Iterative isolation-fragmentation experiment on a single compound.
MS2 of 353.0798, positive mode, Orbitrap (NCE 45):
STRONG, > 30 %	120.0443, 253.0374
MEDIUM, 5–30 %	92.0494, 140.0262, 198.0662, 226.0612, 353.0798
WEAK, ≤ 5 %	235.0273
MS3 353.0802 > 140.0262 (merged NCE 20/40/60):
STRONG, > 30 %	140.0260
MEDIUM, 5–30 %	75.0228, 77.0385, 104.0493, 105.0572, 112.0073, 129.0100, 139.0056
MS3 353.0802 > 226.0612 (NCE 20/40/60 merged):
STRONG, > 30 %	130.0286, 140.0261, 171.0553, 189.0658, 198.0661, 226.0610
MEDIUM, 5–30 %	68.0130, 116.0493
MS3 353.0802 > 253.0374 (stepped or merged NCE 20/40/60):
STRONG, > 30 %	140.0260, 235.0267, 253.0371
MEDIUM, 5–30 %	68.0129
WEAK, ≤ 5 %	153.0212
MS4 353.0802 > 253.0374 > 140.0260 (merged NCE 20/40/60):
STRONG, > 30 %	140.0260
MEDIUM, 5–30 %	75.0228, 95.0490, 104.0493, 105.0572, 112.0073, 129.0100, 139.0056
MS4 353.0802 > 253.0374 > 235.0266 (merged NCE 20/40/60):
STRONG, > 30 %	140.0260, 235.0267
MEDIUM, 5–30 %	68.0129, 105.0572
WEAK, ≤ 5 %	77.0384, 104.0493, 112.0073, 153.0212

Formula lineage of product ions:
C18H14ClN4O2+ -(C11H7N3O2)-> C7H7ClN+
C18H14ClN4O2+ -(C6H6ClN)-> C12H8N3O2+
Adduct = [M+H]+
Formula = C18H13ClN4O2
Smiles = NC1=C(c2nc(=O)c3ccccc3[nH]2)C(=O)CN1c1ccc(Cl)cc1
